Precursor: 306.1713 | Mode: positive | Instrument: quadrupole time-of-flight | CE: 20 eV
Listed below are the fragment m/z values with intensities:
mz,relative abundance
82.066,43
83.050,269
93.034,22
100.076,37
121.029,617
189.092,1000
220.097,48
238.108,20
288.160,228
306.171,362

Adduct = [M+H]+
Neutral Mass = 305.1627
Precursor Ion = C17H24NO4+
Fragments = 288.160 C17H22NO3+; 220.097 C12H14NO3+; 189.092 C12H13O2+; 121.029 C7H5O2+; 100.076 C5H10NO+; 83.050 C5H7O+; 82.066 C5H8N+
Neutral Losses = H2O (water) to 288.160
Formula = C17H23NO4
Rdbe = 7
Groups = amide, alcohol, benzene ring, prenyl
Smiles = CC(C)=CCOc1cccc(C(=O)NCC2(O)CCOC2)c1
Name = N-[(3-hydroxyoxolan-3-yl)methyl]-3-[(3-methylbut-2-en-1-yl)oxy]benzamide
